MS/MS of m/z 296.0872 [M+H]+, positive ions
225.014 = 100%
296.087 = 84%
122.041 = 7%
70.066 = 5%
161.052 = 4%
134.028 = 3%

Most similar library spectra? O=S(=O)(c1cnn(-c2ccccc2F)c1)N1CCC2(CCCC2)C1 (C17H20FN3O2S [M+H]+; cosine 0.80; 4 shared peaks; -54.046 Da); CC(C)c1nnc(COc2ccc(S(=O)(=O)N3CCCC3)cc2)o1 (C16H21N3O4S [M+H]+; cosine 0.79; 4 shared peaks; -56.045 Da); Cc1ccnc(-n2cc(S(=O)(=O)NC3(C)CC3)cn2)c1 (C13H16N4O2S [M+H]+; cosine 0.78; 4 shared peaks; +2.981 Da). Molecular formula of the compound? C13H14FN3O2S. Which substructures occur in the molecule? sulfonamide; benzene ring; pyrrolidine; pyrazole; aryl fluoride. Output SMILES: O=S(=O)(c1cnn(-c2ccccc2F)c1)N1CCCC1. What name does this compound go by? 1-(2-fluorophenyl)-4-(pyrrolidine-1-sulfonyl)-1H-pyrazole. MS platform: Bruker timsTOF Pro 2. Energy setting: 20 eV. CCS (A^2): 164.4.
